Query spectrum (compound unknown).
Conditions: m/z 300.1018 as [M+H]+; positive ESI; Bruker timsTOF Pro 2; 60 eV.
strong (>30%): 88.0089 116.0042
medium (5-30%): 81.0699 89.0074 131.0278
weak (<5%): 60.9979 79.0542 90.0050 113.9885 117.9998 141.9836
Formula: C12H17N3O4S
Smiles: COc1cnc(NC(=O)NC2CCC(C(=O)O)CC2)s1
